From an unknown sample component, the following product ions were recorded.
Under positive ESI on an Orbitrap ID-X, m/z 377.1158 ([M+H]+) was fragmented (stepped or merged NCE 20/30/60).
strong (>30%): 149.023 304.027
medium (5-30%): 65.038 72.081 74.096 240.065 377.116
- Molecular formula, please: C18H20N2O5S
- What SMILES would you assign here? CCN(CC)S(=O)(=O)c1ccc(NC(=O)c2ccc3c(c2)OCO3)cc1
